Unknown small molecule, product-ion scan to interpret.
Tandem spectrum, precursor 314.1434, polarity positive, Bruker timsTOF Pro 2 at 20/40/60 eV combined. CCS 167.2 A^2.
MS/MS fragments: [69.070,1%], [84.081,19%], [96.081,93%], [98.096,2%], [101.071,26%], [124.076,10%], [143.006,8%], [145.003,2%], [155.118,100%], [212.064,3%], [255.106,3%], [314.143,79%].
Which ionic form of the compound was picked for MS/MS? [M+H]+. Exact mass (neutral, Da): 313.1357. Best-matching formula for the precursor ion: C15H22ClFN3O+. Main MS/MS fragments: 155.118 C8H15N2O+; 124.076 C7H10NO+; 101.071 C4H9N2O+; 96.081 C6H10N+; 84.081 C5H10N+. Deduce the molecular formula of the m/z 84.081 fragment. C5H10N+. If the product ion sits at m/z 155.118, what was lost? C7H7ClFN. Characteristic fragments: 84.081 = tetrahydropyridinium (piperidine type). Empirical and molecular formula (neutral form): C15H21ClFN3O. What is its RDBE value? 6. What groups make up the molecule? amide; secondary amine; tertiary amine; benzene ring; piperidine; aryl fluoride; aryl chloride. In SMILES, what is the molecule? C(C(=O)NC)N1CCC(NCc2c(F)cccc2Cl)CC1.
